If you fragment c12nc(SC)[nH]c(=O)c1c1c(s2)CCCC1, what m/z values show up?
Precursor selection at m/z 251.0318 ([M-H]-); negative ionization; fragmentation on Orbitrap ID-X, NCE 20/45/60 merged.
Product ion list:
[
251.031 / 100 <C11H11N2OS2->;
41.998 / 22 <CNO->;
57.975 / 9;
223.000 / 6 <C9H7N2OS2->;
205.043 / 5 <C10H9N2OS->;
162.038 / 2
]
